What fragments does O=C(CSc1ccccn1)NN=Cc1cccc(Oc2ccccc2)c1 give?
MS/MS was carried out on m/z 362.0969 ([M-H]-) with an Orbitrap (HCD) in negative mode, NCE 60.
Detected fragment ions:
| m/z | rel. int. |
|---|---|
| 93.0457 | 100 |
| 110.0070 | 90 |
| 93.0345 | 34 |
